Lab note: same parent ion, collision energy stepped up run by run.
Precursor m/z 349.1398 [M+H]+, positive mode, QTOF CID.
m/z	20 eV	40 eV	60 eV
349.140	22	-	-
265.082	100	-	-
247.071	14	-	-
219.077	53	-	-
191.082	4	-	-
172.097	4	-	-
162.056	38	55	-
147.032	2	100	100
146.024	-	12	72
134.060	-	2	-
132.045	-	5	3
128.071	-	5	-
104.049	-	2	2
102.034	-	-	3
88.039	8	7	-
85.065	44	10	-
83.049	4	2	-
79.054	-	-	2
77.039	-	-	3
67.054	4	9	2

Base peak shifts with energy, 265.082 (C12H13N2O5+) first, then 147.032 (C8H5NO2+) at the top of the ramp.
{"formula": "C17H20N2O6", "smiles": "COc1cc(C#N)ccc1OCC(=O)N(CC(=O)O)C1CCOCC1"}
